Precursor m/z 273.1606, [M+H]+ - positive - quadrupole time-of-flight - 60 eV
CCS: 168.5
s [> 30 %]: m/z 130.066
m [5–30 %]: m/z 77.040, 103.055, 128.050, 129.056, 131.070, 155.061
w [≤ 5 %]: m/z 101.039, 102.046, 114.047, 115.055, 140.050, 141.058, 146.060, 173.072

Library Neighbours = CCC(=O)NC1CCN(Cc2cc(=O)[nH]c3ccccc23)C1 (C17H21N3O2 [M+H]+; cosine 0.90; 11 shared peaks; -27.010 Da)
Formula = C16H20N2O2
Diagnostic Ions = 77.040 = phenyl
Groups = amide; benzene ring; pyridine
Smiles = CCC(C)(C)C(=O)NCc1cc(=O)[nH]c2ccccc12
